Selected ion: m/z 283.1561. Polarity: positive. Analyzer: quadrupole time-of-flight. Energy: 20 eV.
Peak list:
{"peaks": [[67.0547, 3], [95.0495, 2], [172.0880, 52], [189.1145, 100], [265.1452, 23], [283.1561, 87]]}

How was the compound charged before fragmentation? [M+H]+
Predicted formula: C16H18N4O
Can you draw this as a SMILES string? O=C(NCCc1nc(-c2ccccc2)n[nH]1)C1CC=CC1
Record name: N-[2-(3-phenyl-1H-1,2,4-triazol-5-yl)ethyl]cyclopent-3-ene-1-carboxamide
